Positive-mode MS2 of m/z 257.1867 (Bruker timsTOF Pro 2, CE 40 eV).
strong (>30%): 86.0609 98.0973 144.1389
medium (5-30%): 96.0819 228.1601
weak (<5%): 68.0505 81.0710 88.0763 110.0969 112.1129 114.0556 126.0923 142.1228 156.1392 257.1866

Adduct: [M+H]+
Formula: C13H24N2O3
Groups: amide; secondary amine; piperidine; morpholine
Smiles: O1CCNCC1C(=O)N1CCCC(COCC)C1
